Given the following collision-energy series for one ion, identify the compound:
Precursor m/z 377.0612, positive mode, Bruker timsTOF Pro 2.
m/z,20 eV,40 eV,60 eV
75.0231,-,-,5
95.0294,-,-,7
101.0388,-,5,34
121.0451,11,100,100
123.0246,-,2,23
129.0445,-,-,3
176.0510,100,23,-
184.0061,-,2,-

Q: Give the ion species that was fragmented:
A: [M+H]+
Q: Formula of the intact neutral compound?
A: C17H13FN2O5S
Q: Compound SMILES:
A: O=C(OCc1ncc(-c2ccc(F)cc2)o1)c1ccc(S(N)(=O)=O)cc1
